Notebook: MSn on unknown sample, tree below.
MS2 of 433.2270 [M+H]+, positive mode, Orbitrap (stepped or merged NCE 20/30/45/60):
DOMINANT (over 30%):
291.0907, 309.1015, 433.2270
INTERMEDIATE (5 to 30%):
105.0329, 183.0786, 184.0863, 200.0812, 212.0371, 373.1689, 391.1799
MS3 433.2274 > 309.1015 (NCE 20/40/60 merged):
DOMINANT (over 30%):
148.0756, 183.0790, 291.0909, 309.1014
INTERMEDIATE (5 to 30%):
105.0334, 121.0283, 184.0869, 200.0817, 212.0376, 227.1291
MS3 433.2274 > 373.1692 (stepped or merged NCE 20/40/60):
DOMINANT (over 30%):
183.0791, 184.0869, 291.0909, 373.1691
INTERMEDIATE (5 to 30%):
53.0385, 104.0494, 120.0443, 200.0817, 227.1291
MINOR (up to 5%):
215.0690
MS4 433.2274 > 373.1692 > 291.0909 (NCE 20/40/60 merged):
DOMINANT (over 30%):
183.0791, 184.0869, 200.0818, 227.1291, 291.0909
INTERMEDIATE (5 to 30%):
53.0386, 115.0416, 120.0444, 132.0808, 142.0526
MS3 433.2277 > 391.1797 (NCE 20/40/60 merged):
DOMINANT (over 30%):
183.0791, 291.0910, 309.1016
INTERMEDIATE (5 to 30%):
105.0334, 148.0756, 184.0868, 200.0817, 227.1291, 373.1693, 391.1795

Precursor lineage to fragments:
C22H33N4O3S+ -(C9H16)-> C13H17N4O3S+
C22H33N4O3S+ -(C3H8O)-> C19H25N4O2S+ -(C6H10)-> C13H15N4O2S+
C22H33N4O3S+ -(C3H6)-> C19H27N4O3S+
Question: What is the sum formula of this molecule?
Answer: C22H32N4O3S
Question: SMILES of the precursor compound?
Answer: CCN(C1CCCCC1)S(=O)(=O)c1ccc(C(=O)Nc2cc(C)nn2C(C)C)cc1
